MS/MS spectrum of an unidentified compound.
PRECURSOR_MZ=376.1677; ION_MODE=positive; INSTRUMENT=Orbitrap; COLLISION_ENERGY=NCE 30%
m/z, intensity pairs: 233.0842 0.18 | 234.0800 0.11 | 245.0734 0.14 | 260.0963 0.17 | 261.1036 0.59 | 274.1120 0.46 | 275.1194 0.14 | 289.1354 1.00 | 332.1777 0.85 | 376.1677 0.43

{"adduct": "[M+H]+", "formula": "C19H22FN3O4", "smiles": "COc1c(N2CCNC(C)C2)c(F)cc2c(=O)c(C(=O)O)cn(C3CC3)c12", "name": "Gatifloxacin"}
